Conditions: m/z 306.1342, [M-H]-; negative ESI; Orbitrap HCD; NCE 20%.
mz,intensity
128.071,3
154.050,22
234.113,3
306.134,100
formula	C16H21NO5
fragments	154.050 C7H8NO3-
smiles	C1(C)CC(C(=O)NCc2ccccc2OCC)OC1C(=O)O
